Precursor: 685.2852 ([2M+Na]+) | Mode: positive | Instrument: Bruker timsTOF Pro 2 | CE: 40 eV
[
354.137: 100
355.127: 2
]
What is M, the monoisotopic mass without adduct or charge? 331.1467. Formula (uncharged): C16H21N5OS. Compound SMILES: CSc1ccc(CNC(=O)NC2CCCn3nc(C)nc32)cc1.
